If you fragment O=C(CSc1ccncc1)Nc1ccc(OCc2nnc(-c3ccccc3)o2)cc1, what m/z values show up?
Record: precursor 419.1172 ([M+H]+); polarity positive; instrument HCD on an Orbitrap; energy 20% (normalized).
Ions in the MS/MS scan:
strong (>30%): 419.1167
medium (5-30%): 71.0850 85.1006 149.0226 260.0609
weak (<5%): 57.0695 127.1475 159.0547
